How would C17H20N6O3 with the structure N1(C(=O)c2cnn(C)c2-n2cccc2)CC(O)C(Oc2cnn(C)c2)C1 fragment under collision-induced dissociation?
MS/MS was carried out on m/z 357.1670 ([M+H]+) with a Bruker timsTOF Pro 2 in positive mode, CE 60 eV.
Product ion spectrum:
m/z          Relative
-------------------------
80.050       0.02
92.050       0.14
93.045       0.06
103.042      0.08
104.050      0.14
105.046      0.07
107.061      0.03
117.046      0.03
117.057      0.03
118.053      0.04
118.065      0.02
119.061      0.23
145.040      0.03
145.065      0.02
146.071      0.06
159.044      0.07
174.067      1.00
